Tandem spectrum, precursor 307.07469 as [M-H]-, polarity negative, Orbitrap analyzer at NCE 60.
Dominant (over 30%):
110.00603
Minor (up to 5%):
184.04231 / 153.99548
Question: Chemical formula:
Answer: C14H16N2O4S
Question: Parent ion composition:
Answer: C14H15N2O4S-
Question: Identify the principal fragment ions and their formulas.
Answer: 153.99548 C6H4NO2S-; 110.00603 C5H4NS-
Question: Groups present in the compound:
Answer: carboxylic acid, imide, thioether, pyridine
Question: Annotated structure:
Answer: CCCCN1C(=O)CC(Sc2ncccc2C(=O)O)C1=O
Question: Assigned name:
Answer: 2-[(1-butyl-2,5-dioxo-3-pyrrolidinyl)sulfanyl]nicotinic acid
